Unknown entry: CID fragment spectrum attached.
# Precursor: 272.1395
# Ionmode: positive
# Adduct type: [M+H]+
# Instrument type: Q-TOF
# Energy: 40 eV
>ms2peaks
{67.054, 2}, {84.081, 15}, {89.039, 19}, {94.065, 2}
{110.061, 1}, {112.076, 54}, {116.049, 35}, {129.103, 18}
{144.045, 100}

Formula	C15H17N3O2
Rdbe	9
Groups	amide; benzene ring; indole; piperidine
Smiles	NC(=O)C1CCN(C(=O)c2cc3ccccc3[nH]2)CC1
